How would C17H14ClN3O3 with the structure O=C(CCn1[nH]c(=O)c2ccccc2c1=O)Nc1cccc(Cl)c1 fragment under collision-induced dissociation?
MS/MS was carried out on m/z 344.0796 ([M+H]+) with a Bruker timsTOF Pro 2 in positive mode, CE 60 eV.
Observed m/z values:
up to 5% at m/z 77.0386 [C6H5+].
5 to 30% at m/z 175.0503 [C9H7N2O2+] 148.0398 145.0403 [C8H5N2O+] 128.0262 [C6H7ClN+] 117.0450 [C7H5N2+] 105.0336 [C7H5O+] 102.0342 [C7H4N+] 93.0573 [C6H7N+] 90.0340 [C6H4N+].
over 30% at m/z 163.0506 [C8H7N2O2+] 130.0291 [C8H4NO+].
CCS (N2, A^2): 180.7
